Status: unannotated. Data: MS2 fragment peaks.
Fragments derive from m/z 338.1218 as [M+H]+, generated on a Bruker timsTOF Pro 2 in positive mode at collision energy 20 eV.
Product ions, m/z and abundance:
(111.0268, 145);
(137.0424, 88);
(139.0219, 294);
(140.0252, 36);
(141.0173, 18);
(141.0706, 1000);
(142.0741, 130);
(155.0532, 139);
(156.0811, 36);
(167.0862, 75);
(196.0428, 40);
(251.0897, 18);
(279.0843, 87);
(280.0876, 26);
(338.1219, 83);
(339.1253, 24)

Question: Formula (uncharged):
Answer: C20H19NO2S
Question: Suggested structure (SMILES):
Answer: O=C(CC1OCCc2ccsc21)NCc1ccc2ccccc2c1
